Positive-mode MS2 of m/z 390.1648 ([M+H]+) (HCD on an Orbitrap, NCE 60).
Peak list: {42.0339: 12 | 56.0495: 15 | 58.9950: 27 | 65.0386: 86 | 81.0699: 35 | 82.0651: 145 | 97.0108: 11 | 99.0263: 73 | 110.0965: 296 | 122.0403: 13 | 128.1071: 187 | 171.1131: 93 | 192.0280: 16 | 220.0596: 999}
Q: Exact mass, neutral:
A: 389.1573
Q: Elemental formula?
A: C20H24FN3O2S
Q: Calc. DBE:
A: 10
Q: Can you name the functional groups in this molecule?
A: tertiary amine; carbamate; benzene ring; piperidine; thiazole; aryl fluoride
Q: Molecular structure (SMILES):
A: CC(C)(NC(=O)OC1CN2CCC1CC2)c1csc(-c2ccc(F)cc2)n1
Q: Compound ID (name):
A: Ibiglustat
